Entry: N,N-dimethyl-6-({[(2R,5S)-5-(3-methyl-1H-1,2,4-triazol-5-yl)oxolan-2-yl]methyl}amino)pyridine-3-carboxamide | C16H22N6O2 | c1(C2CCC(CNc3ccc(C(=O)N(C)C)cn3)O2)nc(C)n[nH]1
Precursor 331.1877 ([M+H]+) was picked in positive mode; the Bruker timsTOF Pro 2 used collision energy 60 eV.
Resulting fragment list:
>30%:
121.0404 [C6H5N2O+], 122.0713 [C6H8N3+], 131.0615 [C8H7N2+], 135.0560 [C7H7N2O+], 149.0718 [C8H9N2O+], 159.0560 [C9H7N2O+], 161.0722 [C9H9N2O+], 204.1141 [C11H14N3O+]
